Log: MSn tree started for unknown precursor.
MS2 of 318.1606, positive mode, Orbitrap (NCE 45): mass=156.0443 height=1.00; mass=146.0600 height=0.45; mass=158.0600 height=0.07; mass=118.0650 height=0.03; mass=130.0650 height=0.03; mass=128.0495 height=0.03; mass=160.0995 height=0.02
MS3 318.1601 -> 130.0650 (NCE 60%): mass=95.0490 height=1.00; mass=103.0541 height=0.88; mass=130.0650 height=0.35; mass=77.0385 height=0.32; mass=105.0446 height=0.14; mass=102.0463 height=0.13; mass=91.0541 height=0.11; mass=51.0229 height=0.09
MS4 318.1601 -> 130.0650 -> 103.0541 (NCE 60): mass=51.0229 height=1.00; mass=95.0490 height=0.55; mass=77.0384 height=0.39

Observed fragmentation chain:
C20H20N3O+ -(C11H12N2O)-> C9H8N+ -(CHN)-> C8H7+
Precursor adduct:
[M+H]+
Candidate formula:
C20H19N3O
Structure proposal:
O=C(c1cncc2ccccc12)N1CCN(c2ccccc2)CC1
